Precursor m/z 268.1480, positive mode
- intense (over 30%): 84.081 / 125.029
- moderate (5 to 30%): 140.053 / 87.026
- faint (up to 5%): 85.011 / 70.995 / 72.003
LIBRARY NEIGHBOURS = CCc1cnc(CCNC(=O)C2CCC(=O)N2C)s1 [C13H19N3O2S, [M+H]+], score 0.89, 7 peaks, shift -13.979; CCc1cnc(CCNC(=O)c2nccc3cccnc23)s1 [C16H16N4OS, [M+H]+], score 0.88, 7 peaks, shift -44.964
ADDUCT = [M+H]+
FORMULA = C13H21N3OS
FRAGMENTS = 140.053 C7H10NS+, 125.029 C6H7NS+, 84.081 C5H10N+
DIAGNOSTIC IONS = 84.081 = tetrahydropyridinium (piperidine type)
GROUPS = amide, secondary amine, piperidine, thiazole
SMILES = CCc1cnc(C(C)NC(=O)C2CCCCN2)s1
INSTRUMENT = Bruker timsTOF Pro 2
COLLISION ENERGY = 60 eV
CCS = 163.5
